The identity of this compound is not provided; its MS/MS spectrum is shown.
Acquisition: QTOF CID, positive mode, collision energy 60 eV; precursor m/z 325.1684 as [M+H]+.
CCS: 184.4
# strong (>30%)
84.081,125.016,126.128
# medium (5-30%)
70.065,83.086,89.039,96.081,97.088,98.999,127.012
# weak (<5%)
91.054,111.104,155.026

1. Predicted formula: C17H25ClN2O2
2. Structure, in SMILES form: C1CC(C)C(C)CN1CC(=O)NCc1cc(Cl)ccc1OC
3. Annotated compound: N-[(5-chloro-2-methoxyphenyl)methyl]-2-(3,4-dimethylpiperidin-1-yl)acetamide
